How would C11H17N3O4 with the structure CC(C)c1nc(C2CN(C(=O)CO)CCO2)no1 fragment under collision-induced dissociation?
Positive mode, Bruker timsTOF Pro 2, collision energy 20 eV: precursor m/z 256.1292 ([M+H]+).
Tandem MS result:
198.124 100 C9H16N3O2+
128.083 85 C5H10N3O+
86.060 58 C4H8NO+
186.088 44 C7H12N3O3+
144.066 43 C6H10NO3+
256.130 26 C11H18N3O4+
111.055 5 C5H7N2O+
180.113 2 C9H14N3O+
139.087 2 C7H11N2O+
CCS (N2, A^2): 156.7
